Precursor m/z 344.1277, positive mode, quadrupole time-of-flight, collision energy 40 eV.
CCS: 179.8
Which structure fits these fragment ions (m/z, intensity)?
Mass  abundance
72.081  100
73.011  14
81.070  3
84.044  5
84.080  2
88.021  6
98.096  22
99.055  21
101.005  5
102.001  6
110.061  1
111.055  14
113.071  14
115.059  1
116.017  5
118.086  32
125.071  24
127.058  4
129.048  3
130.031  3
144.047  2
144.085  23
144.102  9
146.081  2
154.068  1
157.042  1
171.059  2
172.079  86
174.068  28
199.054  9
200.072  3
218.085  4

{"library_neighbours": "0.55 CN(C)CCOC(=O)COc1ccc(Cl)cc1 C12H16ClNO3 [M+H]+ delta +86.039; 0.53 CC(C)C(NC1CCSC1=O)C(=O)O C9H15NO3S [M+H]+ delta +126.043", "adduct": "[M+H]+", "candidate_formulas": "C14H21N3O5S (+0.7 ppm), C12H23FNO7P (+2.4 ppm), C17H20F3NOS (-3.9 ppm), C11H25N3O5S2 (-9.1 ppm); 69 CHNOPSFCl formulas within 10 ppm", "formula": "C14H21N3O5S", "fragments": "172.079 C8H14NOS+; 118.086 C5H12NO2+; 72.081 C4H10N+", "smiles": "Cc1cc(NC(=O)C(C)SCC(=O)NC(C(=O)O)C(C)C)no1", "name": "(2S)-3-methyl-2-[2-({1-[(5-methyl-1,2-oxazol-3-yl)carbamoyl]ethyl}sulfanyl)acetamido]butanoic acid"}
